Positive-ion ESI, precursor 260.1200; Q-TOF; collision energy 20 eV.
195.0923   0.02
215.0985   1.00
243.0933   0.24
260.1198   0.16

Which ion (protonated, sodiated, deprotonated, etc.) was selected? [M+H]+. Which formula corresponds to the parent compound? C14H14FN3O. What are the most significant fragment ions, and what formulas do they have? 243.0933 C14H12FN2O+, 215.0985 C13H12FN2+. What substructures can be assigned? amide; benzene ring; pyridine; pyrrolidine. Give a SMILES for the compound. NC(=O)C1CC(F)CN1c1ccc2ccccc2n1.
